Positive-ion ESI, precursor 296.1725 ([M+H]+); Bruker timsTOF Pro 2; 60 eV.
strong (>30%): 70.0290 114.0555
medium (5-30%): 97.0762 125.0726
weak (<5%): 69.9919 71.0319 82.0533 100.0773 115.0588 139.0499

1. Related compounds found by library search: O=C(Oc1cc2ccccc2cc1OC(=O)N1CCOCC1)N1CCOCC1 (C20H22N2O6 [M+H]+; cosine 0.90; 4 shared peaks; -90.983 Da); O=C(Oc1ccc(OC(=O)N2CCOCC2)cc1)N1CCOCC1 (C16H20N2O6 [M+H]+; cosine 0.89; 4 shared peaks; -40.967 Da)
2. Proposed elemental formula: C13H21N5O3
3. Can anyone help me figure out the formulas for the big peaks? 139.0499 C6H7N2O2+, 125.0726 C6H9N2O+, 114.0555 C5H8NO2+, 97.0762 C5H9N2+, 70.0290 C3H4NO+
4. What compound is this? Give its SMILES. Cc1noc(CN2CCN(C(=O)N3CCOCC3)CC2)n1
